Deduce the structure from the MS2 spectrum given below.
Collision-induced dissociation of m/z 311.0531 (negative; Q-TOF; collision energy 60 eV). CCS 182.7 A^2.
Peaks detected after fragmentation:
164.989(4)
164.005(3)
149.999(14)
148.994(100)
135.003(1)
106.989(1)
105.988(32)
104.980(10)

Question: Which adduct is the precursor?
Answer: [M-H]-
Question: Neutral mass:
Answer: 312.0602
Question: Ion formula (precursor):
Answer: C13H15N2O3S2-
Question: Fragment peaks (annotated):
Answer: 148.994 C7H3NOS-
Question: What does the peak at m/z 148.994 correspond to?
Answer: C7H3NOS-
Question: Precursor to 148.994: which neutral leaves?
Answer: C6H12NO2S
Question: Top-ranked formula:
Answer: C13H16N2O3S2
Question: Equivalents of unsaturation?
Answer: 7
Question: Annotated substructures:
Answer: sulfonamide; benzene ring; thiazole
Question: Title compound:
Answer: N-[(1-ethylcyclopropyl)methyl]-2-oxo-2,3-dihydro-1,3-benzothiazole-6-sulfonamide
Question: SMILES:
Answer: CCC1(CNS(=O)(=O)c2ccc3[nH]c(=O)sc3c2)CC1
